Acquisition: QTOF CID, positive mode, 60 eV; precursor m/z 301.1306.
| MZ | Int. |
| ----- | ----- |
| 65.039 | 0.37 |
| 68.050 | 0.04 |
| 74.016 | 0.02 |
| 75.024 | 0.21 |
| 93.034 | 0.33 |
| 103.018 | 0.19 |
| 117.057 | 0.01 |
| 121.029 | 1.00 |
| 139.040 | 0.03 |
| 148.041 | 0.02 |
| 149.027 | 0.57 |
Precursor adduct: [M+H]+
Theoretical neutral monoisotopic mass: 300.1222
Fragment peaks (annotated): 121.029 C7H5O2+, 93.034 C6H5O+, 75.024 C6H3+
Fragment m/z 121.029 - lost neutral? C8H12N4O
What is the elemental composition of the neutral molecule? C15H16N4O3
Candidate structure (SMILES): Cn1cc(CN(C(=O)c2ccc(C(=O)O)cc2)C2CC2)nn1
